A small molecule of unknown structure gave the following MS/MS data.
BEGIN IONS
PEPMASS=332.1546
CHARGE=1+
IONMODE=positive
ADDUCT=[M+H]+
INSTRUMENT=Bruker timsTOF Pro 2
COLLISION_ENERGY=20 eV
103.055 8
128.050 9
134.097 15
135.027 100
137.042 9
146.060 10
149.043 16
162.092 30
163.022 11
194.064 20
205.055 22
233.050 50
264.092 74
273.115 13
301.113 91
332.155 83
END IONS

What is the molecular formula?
C16H21N5OS
Identify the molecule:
2-[(1-cyclopentyl-1H-1,2,3,4-tetrazol-5-yl)sulfanyl]-N-methyl-3-phenylpropanamide
Propose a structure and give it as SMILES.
CNC(=O)C(Cc1ccccc1)Sc1nnnn1C1CCCC1
